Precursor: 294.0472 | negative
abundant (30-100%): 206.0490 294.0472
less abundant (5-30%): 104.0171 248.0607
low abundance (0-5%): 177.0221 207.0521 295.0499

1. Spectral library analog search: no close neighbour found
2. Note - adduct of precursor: [M-H]-
3. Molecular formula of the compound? C13H14ClN3OS
4. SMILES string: O=C(CSC)NCc1nc(-c2ccc(Cl)cc2)c[nH]1
5. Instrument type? Bruker timsTOF Pro 2
6. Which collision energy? 20 eV
7. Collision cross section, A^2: 181.1
